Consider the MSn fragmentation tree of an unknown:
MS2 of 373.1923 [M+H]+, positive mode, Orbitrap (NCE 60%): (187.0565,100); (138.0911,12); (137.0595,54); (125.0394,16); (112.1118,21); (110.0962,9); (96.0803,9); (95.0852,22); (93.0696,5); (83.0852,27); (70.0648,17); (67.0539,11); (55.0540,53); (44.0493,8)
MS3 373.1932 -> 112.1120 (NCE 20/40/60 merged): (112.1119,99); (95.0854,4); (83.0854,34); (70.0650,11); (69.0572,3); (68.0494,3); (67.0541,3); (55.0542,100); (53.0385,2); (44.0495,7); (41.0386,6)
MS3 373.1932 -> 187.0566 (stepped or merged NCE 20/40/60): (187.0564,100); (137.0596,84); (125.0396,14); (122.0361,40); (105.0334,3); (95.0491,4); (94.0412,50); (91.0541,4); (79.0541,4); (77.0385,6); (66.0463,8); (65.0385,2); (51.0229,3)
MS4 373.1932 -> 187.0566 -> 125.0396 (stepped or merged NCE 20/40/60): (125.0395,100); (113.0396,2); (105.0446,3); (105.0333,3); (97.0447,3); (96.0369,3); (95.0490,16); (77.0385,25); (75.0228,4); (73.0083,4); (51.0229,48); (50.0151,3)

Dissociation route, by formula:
C18H27F2N2O4+ -(C11H13F2NO4)-> C7H14N+
C18H27F2N2O4+ -(C9H18N2O2)-> C9H9F2O2+ -(C2H3FO)-> C7H6FO+
formula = C18H26F2N2O4
smiles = C1CCN(C(=O)NCc2ccc(OC)c(OC(F)F)c2)CCC1(C)OC
